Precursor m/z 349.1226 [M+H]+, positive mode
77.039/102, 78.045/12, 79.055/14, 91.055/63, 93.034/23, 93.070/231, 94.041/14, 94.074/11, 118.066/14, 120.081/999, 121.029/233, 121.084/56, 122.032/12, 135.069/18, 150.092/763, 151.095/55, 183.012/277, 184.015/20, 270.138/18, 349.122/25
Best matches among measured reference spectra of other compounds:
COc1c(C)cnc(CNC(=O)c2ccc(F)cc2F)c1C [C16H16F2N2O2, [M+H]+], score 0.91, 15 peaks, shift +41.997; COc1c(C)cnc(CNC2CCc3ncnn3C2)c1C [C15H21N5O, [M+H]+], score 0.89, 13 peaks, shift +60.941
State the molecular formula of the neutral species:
C17H20N2O4S
Formula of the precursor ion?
C17H21N2O4S+
What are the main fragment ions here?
183.012 C8H7O3S+, 150.092 C9H12NO+, 120.081 C8H10N+, 91.055 C7H7+, 77.039 C6H5+
Identity:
4-methanesulfonyl-N-[(4-methoxy-3,5-dimethylpyridin-2-yl)methyl]benzamide
Structure, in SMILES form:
c1(S(C)(=O)=O)ccc(C(=O)NCc2ncc(C)c(OC)c2C)cc1
MS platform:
Bruker timsTOF Pro 2
Energy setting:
40 eV
Collision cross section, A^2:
190.6
